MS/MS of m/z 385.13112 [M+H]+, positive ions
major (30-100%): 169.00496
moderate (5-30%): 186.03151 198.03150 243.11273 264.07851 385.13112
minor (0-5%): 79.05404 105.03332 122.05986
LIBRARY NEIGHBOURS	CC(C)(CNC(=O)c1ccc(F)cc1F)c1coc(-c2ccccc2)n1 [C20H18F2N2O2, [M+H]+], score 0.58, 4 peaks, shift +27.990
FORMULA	C21H21ClN2O3
FRAGMENTS	264.07851 C14H15ClNO2+, 243.11273 C14H15N2O2+, 198.03150 C9H9ClNO2+, 186.03151 C8H9ClNO2+, 169.00496 C8H6ClO2+
DIAGNOSTIC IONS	105.03332 = benzoyl
SMILES	COc1cc(Cl)ccc1C(=O)N1CC2CC(NC(=O)c3ccccc3)C1C2
INSTRUMENT	Orbitrap ID-X
COLLISION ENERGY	NCE 30
